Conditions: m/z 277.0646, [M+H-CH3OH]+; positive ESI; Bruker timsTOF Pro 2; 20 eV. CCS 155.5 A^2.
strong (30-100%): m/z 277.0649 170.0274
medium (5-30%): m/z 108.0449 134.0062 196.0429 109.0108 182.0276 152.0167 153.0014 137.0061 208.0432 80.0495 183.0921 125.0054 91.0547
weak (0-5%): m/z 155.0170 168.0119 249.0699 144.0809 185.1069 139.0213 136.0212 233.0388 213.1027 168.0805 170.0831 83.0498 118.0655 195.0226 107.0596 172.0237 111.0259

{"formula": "C14H16N2O4S", "groups": "methoxy, sulfonamide, benzene ring", "smiles": "COCc1ccccc1S(=O)(=O)Nc1nocc1C1CC1"}
